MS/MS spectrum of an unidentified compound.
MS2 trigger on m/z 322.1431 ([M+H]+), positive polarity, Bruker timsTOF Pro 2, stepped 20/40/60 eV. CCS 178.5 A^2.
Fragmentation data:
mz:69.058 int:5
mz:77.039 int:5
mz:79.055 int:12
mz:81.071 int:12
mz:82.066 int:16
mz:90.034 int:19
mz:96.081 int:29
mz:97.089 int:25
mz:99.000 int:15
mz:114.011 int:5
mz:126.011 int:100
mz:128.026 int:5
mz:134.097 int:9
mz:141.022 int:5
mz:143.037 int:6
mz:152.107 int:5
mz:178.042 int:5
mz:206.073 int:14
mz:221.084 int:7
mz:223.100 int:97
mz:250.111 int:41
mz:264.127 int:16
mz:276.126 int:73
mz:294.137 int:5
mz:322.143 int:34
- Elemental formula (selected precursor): C15H21ClN5O+
- Precursor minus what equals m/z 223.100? C3H5N3O
- Which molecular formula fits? C15H20ClN5O
- SMILES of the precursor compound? OCc1cn(C2CCCCC2NCc2ccc(Cl)cn2)nn1
